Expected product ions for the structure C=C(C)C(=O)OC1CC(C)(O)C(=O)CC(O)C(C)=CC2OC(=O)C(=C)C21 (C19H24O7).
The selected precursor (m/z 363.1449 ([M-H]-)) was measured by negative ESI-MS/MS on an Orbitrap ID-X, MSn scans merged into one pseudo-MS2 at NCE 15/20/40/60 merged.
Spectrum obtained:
[
#1 85.029: 100
#2 137.061: 9
#3 175.076: 7
#4 176.084: 7
#5 197.097: 13
#6 215.107: 39
#7 259.096: 42
#8 277.107: 33
]
